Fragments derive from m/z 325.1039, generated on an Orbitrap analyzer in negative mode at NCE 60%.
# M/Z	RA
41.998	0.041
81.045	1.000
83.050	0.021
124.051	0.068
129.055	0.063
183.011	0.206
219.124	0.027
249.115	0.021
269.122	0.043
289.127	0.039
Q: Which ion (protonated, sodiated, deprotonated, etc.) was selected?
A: [M+Cl]-
Q: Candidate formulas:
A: C10H22N6S2 (-0.8 ppm), C11H21F3O5 (+1.3 ppm), C7H20F2N6O2S (+2.9 ppm), C12H17F3N4O (-3.3 ppm), C12H23ClN4S (+4.5 ppm); 10 CHNOPSFCl formulas within 5 ppm
Q: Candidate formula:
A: C12H17F3N4O
Q: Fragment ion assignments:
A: 269.122 C12H15F2N4O-; 124.051 C5H6N3O-; 81.045 C4H5N2-
Q: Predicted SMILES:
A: Cc1ncc(C(=O)NC2CCN(CC(F)(F)F)CC2)[nH]1
